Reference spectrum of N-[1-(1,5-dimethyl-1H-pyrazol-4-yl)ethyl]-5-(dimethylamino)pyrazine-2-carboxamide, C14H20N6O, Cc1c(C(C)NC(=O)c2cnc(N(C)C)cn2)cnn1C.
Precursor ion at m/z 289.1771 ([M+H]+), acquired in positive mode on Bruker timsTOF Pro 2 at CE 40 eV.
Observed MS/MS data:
82.066 25
95.061 115
122.072 33
123.092 999
150.067 89
